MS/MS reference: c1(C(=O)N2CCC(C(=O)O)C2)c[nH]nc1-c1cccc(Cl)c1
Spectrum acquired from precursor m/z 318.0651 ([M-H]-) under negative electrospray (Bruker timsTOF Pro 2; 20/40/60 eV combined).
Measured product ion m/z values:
+++ >30%: 318.065 [C15H13ClN3O3-] 274.075 [C14H13ClN3O-] 114.057 [C5H8NO2-]. ++ 5-30%: 177.022 [C9H6ClN2-].
Ion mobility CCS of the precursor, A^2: 181.7
